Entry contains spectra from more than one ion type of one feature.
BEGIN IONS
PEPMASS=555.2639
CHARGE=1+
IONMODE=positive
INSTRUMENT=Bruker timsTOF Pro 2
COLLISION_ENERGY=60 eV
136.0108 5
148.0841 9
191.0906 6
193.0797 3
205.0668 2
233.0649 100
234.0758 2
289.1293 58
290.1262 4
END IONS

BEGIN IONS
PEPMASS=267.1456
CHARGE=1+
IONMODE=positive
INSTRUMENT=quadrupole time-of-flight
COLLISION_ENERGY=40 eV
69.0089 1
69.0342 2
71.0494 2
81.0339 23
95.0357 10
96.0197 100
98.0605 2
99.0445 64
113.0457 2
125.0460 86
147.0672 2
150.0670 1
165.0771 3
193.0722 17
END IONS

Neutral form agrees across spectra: 266.1373 from 555.2639 as [2M+Na]+, 266.1383 from 267.1456 as [M+H]+.
- Proposed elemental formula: C12H18N4O3
- Assign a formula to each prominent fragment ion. from the [2M+Na]+ precursor, 233.0649 C8H10N4NaO3+; 191.0906 C7H12N4NaO+; 148.0841 C6H11N3Na+
- SMILES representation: CC(C)(C)n1cnc(C(=O)NCC2(C(=O)O)CC2)n1
